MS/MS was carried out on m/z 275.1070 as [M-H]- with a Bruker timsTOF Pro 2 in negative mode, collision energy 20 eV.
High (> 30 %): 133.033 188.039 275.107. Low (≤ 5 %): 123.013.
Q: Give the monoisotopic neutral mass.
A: 276.1144
Q: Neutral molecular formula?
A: C11H20N2O4S
Q: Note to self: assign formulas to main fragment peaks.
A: 188.039 C7H10NO3S-, 133.033 C5H9O2S-
Q: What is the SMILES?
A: C1CCC(CNC(=O)N2CCOCC2)S(=O)(=O)C1
